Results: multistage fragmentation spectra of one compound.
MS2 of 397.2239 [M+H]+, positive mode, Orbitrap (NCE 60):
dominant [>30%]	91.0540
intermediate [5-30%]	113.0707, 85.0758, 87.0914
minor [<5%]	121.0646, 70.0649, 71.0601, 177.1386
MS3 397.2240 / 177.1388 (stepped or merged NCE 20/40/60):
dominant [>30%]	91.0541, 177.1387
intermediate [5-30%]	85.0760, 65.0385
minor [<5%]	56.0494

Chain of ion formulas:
C22H29N4O3+, minus C11H12N2O3 gives C11H17N2+
Elemental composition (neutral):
C22H28N4O3
Molecular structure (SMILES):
COc1cccc(CNC(=O)N2CCN(C(=O)N(C)Cc3ccccc3)CC2)c1
